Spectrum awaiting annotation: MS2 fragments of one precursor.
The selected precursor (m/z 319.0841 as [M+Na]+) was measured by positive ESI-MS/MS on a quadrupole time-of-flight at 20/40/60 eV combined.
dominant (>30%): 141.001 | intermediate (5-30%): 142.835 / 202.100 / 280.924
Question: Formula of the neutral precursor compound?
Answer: C12H16N4O3S
Question: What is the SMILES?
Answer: CC(C)COc1ccc(S(=O)(=O)Nc2c[nH]nn2)cc1
Question: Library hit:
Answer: 4-(2-methylpropoxy)-N-(1H-1,2,3-triazol-4-yl)benzene-1-sulfonamide
